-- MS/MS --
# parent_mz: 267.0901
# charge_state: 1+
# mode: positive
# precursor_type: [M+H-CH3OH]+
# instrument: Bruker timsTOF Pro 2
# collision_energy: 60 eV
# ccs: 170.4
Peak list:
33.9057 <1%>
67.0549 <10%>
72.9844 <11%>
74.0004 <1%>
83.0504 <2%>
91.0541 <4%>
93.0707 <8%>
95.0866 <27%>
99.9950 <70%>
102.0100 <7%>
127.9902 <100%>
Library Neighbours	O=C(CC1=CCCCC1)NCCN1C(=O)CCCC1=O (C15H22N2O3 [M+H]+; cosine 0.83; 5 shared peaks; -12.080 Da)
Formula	C14H19ClN2O3
Fragments	127.9902 C5H3ClNO+, 99.9950 C4H3ClN+, 95.0866 C7H11+, 93.0707 C7H9+, 67.0549 C5H7+
Groups	ester, amide, methoxy, aryl chloride
Name	methyl 1-{[(4-chloro-1H-pyrrol-2-yl)formamido]methyl}cyclohexane-1-carboxylate
Smiles	COC(=O)C1(CNC(=O)c2cc(Cl)c[nH]2)CCCCC1
